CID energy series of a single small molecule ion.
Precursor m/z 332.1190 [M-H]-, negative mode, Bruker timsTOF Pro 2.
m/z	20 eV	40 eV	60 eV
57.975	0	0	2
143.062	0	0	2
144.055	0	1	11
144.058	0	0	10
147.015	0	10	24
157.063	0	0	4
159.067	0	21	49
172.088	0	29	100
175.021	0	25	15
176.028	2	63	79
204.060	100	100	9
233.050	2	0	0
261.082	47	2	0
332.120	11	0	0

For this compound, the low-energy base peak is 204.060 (C10H10N3S-) and the high-energy base peak is 172.088 (C10H10N3-).
FRAGMENTS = 261.082 C12H13N4OS-; 204.060 C10H10N3S-; 176.028 C8H6N3S-; 172.088 C10H10N3-; 144.058 C8H6N3-
FORMULA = C15H19N5O2S
SMILES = CCNC(=O)NC(=O)CSc1nnc(-c2ccccc2)n1CC
